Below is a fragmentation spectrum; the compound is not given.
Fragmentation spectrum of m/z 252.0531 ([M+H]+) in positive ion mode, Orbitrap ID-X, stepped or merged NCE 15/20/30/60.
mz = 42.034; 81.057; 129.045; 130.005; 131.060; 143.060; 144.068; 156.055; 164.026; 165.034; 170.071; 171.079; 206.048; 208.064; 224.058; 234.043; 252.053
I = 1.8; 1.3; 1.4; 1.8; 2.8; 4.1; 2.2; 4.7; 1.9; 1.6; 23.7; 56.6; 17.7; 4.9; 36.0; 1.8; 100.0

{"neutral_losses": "CO (carbon monoxide) to 224.058", "formula": "C11H10ClN3O2", "groups": "carboxylic acid, pyridine, pyrazole, aryl chloride", "smiles": "Cc1cc(C)n(-c2ccc(Cl)c(C(=O)O)n2)n1"}
